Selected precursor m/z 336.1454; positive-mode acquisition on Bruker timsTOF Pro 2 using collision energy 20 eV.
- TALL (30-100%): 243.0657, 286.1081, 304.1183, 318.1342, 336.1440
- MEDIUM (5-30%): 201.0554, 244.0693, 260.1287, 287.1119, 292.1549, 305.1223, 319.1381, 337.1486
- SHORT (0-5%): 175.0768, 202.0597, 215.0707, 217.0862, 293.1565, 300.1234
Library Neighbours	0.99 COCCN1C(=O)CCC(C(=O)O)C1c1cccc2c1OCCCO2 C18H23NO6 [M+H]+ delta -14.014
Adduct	[M+H]+
Candidate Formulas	C10H19ClFN9O (-1.2 ppm), C15H26FNO2S2 (-2.3 ppm), C17H21NO6 (+3.7 ppm), C16H22N3O3P (-5.2 ppm); 45 CHNOPSFCl formulas within 10 ppm
Formula	C17H21NO6
Groups	carboxylic acid; lactam; methoxy; benzene ring
Smiles	C1(=O)CCC(C(=O)O)C(c2cccc3c2OCCO3)N1CCOC
